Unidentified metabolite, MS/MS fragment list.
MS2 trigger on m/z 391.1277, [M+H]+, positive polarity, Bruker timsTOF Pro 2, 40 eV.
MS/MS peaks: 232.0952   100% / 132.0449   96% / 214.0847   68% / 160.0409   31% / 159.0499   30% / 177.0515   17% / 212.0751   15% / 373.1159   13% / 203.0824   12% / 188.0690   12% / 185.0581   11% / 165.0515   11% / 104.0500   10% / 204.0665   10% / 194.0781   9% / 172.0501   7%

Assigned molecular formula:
C20H17F3N2O3
What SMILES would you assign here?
O=C(Cc1noc2ccccc12)N1CCOC(c2cccc(C(F)(F)F)c2)C1
Identify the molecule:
2-(1,2-benzoxazol-3-yl)-1-{2-[3-(trifluoromethyl)phenyl]morpholin-4-yl}ethan-1-one
